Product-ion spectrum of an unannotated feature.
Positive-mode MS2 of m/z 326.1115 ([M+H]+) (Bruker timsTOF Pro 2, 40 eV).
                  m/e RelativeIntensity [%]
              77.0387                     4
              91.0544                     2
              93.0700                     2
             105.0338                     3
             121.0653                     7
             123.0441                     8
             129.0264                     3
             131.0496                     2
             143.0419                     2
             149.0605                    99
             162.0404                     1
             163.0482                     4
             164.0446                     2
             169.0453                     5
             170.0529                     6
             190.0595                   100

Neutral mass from [M+H]+: 326.1115 - 1.0073 = 325.1042 Da.
We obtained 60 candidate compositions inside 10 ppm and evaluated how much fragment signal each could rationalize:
C15H14F3N3O2 +1.3 ppm, 100%
C13H11N9O2 +2.0 ppm, 100%
C12H15N5O6 +6.1 ppm, 100%
Fragments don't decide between C15H14F3N3O2 and C13H11N9O2 here. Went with C15H14F3N3O2 (+1.3 ppm, RDBE 9).
Main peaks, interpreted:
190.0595 C7H7F3N3+, loss of C8H8O2
170.0529 C7H6F2N3+, loss of C8H9FO2
149.0605 C9H9O2+, loss of C6H6F3N3
123.0441 C7H7O2+, loss of C8H8F3N3
121.0653 C8H9O+, loss of C7H6F3N3O
Possible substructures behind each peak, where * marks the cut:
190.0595 *CN(C)c1nccc(C(F)(F)F)n1
149.0605 *Cc1ccc2c(c1)OCCO2
Spectrum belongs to N-[(2,3-dihydro-1,4-benzodioxin-6-yl)methyl]-N-methyl-4-(trifluoromethyl)pyrimidin-2-amine (C15H14F3N3O2); structure given as n1c(C(F)(F)F)ccnc1N(C)Cc1ccc2c(c1)OCCO2.
